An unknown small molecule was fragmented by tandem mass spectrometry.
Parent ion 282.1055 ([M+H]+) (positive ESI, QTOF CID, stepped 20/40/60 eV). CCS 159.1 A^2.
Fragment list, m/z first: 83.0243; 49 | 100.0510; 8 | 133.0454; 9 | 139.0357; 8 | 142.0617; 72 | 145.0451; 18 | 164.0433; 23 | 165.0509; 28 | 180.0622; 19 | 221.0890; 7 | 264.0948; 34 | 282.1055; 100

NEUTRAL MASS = 281.0976
PRECURSOR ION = C13H14F2N3O2+
FRAGMENTS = 264.0948 C13H12F2N3O+, 165.0509 C10H7F2+, 164.0433 C10H6F2+, 142.0617 C5H8N3O2+, 83.0243 C3H3N2O+
NEUTRAL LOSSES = H2O (water) to 264.0948
FORMULA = C13H13F2N3O2
RDBE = 8
GROUPS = alcohol, aniline nitrogen, benzene ring, pyrrolidine, aryl fluoride
SMILES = Cc1nnc(N2CC(O)CC2c2ccc(F)c(F)c2)o1
